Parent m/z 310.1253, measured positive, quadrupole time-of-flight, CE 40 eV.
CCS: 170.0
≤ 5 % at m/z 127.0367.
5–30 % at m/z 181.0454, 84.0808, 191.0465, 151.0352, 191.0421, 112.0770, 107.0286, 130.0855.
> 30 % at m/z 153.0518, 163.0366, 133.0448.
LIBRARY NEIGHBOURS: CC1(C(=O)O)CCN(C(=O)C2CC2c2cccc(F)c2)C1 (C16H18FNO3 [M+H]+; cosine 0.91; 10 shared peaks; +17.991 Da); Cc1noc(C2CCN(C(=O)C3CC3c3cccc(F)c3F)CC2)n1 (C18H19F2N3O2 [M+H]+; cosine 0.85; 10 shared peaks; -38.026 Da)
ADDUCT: [M+H]+
NEUTRAL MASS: 309.1176
FORMULA: C16H17F2NO3
DIAGNOSTIC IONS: 84.0808 = tetrahydropyridinium (piperidine type)
SMILES: O=C(O)C1CCN(C(=O)C2CC2c2ccc(F)cc2F)CC1
